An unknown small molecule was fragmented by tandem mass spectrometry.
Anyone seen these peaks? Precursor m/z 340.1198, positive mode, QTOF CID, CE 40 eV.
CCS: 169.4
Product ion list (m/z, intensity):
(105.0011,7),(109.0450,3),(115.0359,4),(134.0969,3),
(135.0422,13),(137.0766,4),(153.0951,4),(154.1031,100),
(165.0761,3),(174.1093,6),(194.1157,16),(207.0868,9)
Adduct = [M+H]+
Neutral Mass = 339.1116
Precursor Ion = C14H21F3NO3S+
Fragments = 194.1157 C9H15F3N+; 174.1093 C9H14F2N+; 154.1031 C9H13FN+; 137.0766 C9H10F+; 135.0422 C6H6F3+; 134.0969 C9H12N+; 115.0359 C6H5F2+; 105.0011 C3H5O2S+
Formula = C14H20F3NO3S
Rdbe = 4
Name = 2-(cyclopropanesulfonyl)-1-[9-(trifluoromethyl)-6-azaspiro[3.5]nonan-6-yl]ethan-1-one
Smiles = S(=O)(=O)(CC(=O)N1CCC(C(F)(F)F)C2(CCC2)C1)C1CC1
